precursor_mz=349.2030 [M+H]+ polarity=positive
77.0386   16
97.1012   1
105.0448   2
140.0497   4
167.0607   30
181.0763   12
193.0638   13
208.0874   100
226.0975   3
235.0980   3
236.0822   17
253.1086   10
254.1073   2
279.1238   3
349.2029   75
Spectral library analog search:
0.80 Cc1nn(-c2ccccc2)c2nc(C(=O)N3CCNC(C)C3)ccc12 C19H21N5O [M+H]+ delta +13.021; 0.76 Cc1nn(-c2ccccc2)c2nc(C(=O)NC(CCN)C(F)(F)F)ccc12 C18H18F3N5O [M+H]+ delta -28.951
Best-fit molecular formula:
C21H24N4O
2D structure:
Cc1nn(-c2ccccc2)c2nc(C(=O)N3C(C)CCCC3C)ccc12
MS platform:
Bruker timsTOF Pro 2
Which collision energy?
stepped 20/40/60 eV
Collision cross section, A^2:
181.3
